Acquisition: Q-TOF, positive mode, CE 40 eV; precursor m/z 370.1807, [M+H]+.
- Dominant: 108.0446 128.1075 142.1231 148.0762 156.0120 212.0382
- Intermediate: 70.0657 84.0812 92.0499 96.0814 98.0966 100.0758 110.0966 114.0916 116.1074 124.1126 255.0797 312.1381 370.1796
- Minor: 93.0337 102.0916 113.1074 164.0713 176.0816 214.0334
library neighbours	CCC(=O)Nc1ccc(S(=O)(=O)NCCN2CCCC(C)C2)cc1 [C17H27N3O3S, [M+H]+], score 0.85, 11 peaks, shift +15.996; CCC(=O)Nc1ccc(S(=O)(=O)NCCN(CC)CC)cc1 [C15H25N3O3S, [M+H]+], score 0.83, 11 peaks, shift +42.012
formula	C17H27N3O4S
smiles	CCC(=O)Nc1ccc(S(=O)(=O)NCCN2CC(C)OC(C)C2)cc1
